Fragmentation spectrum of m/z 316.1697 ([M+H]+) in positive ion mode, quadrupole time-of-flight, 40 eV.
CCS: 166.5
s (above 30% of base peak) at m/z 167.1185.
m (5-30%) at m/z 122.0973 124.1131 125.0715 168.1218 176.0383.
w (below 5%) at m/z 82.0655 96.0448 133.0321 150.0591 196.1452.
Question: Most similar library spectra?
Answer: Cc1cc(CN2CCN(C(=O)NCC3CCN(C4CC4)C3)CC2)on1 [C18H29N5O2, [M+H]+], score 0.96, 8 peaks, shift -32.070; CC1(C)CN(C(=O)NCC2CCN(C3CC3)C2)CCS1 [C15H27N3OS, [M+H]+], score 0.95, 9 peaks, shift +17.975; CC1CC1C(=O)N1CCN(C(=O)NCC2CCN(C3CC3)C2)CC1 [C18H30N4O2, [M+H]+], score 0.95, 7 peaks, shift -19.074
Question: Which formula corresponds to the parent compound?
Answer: C14H25N3O3S
Question: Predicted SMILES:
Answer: CS(=O)(=O)C1CCN(C(=O)NCC2CCN(C3CC3)C2)C1
